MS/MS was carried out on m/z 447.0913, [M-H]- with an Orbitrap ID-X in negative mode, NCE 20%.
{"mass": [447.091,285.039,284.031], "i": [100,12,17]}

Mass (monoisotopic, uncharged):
448.1006
Possible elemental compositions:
C18H23ClF5O3P (-1.7 ppm), C21H20O11 (-4.4 ppm), C16H24Cl2F6O3 (-4.7 ppm); 177 CHNOPSFCl formulas within 5 ppm
Best-fit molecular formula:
C21H20O11
Formula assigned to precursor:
C21H19O11-
Chemical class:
Flavonoid glycosides
Compound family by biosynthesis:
Shikimates and Phenylpropanoids; Flavonoids; Flavonols
Please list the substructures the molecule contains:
phenol, alcohol, glycoside, benzene ring
Proposed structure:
c1c(O)cc(O)c2c(=O)c(OC3OC(CO)C(O)C(O)C3O)c(-c3ccc(O)cc3)oc12
Which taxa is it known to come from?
Camellia sinensis, Phaseolus vulgaris, among others
